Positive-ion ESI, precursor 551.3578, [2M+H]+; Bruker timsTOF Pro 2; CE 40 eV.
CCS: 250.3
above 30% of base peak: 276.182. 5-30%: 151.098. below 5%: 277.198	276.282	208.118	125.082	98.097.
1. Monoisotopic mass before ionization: 275.1746
2. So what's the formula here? C14H21N5O
3. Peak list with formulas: 276.182 C14H22N5O+; 151.098 C7H11N4+
4. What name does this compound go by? 1-{3,7-dimethyl-5H,6H,7H,8H-[1,2,4]triazolo[4,3-a]pyrazine-6-carbonyl}-5-methyl-1,2,3,6-tetrahydropyridine
5. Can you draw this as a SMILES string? C1CC=C(C)CN1C(=O)C1Cn2c(C)nnc2CN1C
